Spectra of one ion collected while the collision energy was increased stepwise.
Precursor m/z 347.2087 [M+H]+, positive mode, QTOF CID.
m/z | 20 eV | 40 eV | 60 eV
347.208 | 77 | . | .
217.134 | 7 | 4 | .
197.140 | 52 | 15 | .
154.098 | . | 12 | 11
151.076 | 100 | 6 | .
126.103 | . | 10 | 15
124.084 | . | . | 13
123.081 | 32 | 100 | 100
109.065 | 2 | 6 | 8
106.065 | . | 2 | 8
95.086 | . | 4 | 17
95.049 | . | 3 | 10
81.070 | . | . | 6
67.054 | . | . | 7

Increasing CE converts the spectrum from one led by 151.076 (C9H11O2+) to one led by 123.081 (C8H11O+).
Main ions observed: 197.140 C9H17N4O+; 154.098 C7H12N3O+; 151.076 C9H11O2+; 126.103 C6H12N3+; 123.081 C8H11O+; 95.086 C7H11+; 95.049 C6H7O+. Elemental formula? C18H26N4O3. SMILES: CCCc1n[nH]c(C2CN(C(=O)C(C)c3cc(C)oc3C)CCO2)n1.
